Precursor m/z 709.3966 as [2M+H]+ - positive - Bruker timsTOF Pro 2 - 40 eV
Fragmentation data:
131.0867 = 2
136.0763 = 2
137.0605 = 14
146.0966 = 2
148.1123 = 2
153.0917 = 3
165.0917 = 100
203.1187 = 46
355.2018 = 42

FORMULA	C21H26N2O3
FRAGMENTS	355.2018 C21H27N2O3+; 203.1187 C12H15N2O+; 165.0917 C10H13O2+; 137.0605 C8H9O2+
GROUPS	methoxy, urea, benzene ring
SMILES	c1cc(OCC)c(OC)cc1CNC(=O)NC1Cc2ccccc2C1C
